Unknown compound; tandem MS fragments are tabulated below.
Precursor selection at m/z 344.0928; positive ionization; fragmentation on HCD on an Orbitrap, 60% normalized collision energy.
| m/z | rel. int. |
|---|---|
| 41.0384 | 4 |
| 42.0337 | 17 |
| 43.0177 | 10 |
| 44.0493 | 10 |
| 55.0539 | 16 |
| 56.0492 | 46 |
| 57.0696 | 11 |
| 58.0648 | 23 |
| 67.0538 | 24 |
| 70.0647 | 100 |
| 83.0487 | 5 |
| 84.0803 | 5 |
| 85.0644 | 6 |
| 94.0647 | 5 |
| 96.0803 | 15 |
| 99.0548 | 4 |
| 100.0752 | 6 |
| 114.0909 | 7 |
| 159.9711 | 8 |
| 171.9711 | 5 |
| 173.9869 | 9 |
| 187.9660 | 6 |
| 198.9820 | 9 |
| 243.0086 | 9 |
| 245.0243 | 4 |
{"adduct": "[M+H]+", "formula": "C15H19Cl2N3O2", "smiles": "O=C(Nc1ccc(Cl)c(Cl)c1)NC1CN(C2CCOCC2)C1"}
